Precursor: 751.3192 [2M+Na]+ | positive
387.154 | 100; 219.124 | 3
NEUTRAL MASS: 364.1648
FORMULA: C19H20N6O2
RDBE: 13
SMILES: c1(-c2ccccc2)nc(C2CCCCCN2C(=O)c2nccnc2N)no1
INSTRUMENT: Bruker timsTOF Pro 2
COLLISION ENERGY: 40 eV
CCS: 267.3
